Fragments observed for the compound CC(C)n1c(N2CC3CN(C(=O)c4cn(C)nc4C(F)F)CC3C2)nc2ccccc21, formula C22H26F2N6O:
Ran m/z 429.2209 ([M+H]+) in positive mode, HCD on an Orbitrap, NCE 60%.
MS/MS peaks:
above 30% of base peak: 159.036, 141.046. 5-30%: 347.162, 304.120, 266.104, 238.109, 209.082, 159.092.
